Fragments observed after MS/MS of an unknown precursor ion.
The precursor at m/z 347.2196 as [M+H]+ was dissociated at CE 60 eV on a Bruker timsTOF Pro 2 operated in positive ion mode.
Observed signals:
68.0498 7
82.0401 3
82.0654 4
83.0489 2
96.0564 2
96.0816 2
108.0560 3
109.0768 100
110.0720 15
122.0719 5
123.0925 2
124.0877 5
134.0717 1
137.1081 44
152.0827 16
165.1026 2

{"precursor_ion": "C17H27N6O2+", "fragments": "152.0827 C7H10N3O+; 137.1081 C8H13N2+; 124.0877 C6H10N3+; 122.0719 C6H8N3+; 110.0720 C5H8N3+; 109.0768 C6H9N2+; 82.0654 C5H8N+; 68.0498 C4H6N+", "formula": "C17H26N6O2", "rdbe": "8", "smiles": "CN(CC1OCCC1c1ncn[nH]1)C(=O)Cc1c(C)nn(CC)c1C"}
